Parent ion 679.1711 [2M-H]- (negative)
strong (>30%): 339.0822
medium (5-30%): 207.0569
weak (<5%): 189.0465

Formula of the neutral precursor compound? C15H17FN2O4S. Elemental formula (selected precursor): C30H33F2N4O8S2-. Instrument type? Bruker timsTOF Pro 2. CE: stepped 20/40/60 eV. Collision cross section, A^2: 244.6.
